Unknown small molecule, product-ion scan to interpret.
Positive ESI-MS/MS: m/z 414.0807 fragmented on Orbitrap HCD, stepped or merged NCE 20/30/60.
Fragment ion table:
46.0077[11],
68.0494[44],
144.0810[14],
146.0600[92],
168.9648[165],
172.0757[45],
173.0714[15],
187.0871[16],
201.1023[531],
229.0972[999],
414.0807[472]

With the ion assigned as [M+H]+, the free molecule has mass 414.0807 - 1.0073 = 413.0734.
Elemental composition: C20H20BrN3O2, -1.1 ppm, RDBE 12.
Explaining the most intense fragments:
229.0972 C13H13N2O2+, loss of C7H8BrN
201.1023 C12H13N2O+, loss of C8H8BrNO
172.0757 C11H10NO+, loss of C9H11BrN2O
168.9648 C7H6Br+, loss of C13H15N3O2
146.0600 C9H8NO+, loss of C11H13BrN2O
68.0494 C4H6N+, loss of C16H15BrN2O2
Q: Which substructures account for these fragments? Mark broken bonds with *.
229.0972 *C(=O)CCc1nc2c(C)cccc2c(=O)n1C
201.1023 *CCc1nc2c(C)cccc2c(=O)n1C
168.9648 *Cc1ccc(Br)cc1
146.0600 *CC(=O)NCc1ccc(*)cc1
Everything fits N-[(4-BROMOPHENYL)METHYL]-3-(3,8-DIMETHYL-4-OXO-3,4-DIHYDROQUINAZOLIN-2-YL)PROPANAMIDE, C20H20BrN3O2, SMILES Cc1cccc2c(=O)n(C)c(CCC(=O)NCc3ccc(Br)cc3)nc12.
